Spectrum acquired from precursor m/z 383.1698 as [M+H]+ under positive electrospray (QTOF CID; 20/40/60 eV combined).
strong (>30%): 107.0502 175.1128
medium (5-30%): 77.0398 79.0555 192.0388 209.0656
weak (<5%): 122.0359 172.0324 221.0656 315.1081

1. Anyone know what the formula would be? C18H21F3N4O2
2. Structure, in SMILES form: O=C(NCc1ccccc1OC1CCCC1)Nc1ccn(CC(F)(F)F)n1
